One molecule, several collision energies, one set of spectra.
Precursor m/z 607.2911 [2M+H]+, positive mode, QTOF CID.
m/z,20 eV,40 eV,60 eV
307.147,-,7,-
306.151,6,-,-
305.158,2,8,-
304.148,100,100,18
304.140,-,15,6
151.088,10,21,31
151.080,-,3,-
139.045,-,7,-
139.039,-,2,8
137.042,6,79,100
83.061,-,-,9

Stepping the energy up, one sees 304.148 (C16H22N3OS+) lose its lead to 137.042 (C8H9S+).
{"fragments": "304.148 C16H22N3OS+, 151.088 C8H11N2O+, 137.042 C8H9S+", "formula": "C16H21N3OS", "smiles": "CSc1ccc(CNC(=O)c2c(C)n[nH]c2C(C)C)cc1"}
